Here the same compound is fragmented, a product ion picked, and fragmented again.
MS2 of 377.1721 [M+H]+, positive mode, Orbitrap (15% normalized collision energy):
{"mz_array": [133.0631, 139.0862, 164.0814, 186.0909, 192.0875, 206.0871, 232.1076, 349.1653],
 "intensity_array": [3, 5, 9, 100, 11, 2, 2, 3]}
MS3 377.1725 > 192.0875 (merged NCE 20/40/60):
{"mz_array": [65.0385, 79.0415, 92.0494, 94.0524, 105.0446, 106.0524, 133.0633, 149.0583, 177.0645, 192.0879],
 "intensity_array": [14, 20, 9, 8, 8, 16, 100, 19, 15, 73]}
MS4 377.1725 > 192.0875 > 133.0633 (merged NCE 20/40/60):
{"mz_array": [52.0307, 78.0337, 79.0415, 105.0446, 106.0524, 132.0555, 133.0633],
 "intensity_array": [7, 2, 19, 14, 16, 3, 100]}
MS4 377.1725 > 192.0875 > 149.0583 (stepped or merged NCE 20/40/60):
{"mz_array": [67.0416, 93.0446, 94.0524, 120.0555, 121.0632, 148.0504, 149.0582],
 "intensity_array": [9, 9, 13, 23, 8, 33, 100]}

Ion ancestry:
C20H21N6O2+ -(C12H11NO)-> C8H10N5O+ -(CH3N2)-> C7H7N3O+
formula	C20H20N6O2
smiles	c1cc(NC(=O)CCCc2c[nH]c3ccccc23)cc(-n2cnnn2)c1OC
